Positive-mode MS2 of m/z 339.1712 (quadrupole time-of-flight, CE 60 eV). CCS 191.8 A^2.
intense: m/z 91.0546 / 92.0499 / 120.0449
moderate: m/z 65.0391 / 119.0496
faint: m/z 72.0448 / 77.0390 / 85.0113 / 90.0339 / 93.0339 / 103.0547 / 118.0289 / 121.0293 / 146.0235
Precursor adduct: [M+H]+. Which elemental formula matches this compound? C20H22N2O3. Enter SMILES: c1cc(C(=O)N(CC)CC)ccc1NC(=O)C1Cc2ccccc2O1. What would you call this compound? N-[4-(diethylcarbamoyl)phenyl]-2,3-dihydro-1-benzofuran-2-carboxamide.
